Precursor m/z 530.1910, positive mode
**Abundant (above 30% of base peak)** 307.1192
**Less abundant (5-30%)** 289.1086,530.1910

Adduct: [M+H]+
Formula: C28H22F3N7O
Fragments: 289.1086 C17H13N4O+
Class: Benzene and substituted derivatives / Anilides
Smiles: Cc1cn(-c2cc(NC(=O)c3ccc(C)c(Nc4nccc(-c5cccnc5)n4)c3)cc(C(F)(F)F)c2)cn1
Name: Nilotinib
Instrument: Orbitrap ID-X
Collision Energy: NCE 30
